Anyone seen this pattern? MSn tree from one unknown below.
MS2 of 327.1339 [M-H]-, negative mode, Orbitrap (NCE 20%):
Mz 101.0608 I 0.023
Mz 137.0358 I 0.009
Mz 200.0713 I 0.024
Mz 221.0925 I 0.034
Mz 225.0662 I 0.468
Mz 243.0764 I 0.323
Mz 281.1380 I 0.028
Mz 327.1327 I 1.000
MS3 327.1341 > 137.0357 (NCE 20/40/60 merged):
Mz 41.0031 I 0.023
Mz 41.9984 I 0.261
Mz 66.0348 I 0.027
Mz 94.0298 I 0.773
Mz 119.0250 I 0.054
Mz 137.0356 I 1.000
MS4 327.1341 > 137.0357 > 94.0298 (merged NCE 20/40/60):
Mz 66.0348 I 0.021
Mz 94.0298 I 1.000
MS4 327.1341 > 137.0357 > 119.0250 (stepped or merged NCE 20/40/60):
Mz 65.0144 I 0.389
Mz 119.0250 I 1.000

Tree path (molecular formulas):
C18H19N2O4- -(C12H14O2)-> C6H5N2O2- -(CHNO)-> C5H4NO-
C18H19N2O4- -(C12H14O2)-> C6H5N2O2- -(H2O)-> C6H3N2O-
Determine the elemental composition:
C18H20N2O4
How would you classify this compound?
Pyridines and derivatives / Pyridinecarboxylic acids and derivatives
SMILES:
CC(C)CC(=O)n1cc(C(N)=O)c(=O)cc1C(O)c1ccccc1
